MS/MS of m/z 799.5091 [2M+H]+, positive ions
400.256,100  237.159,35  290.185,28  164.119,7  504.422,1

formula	C23H33N3O3
precursor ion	C46H67N6O6+
fragments	290.185 C16H24N3O2+, 237.159 C13H21N2O2+, 164.119 C9H14N3+
rdbe	9
smiles	CC1=C(c2ccco2)CN(C(=O)NC2CCN(C(=O)C3CCCCC3)CC2)CC1
instrument	Bruker timsTOF Pro 2
collision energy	40 eV
ccs	285.5
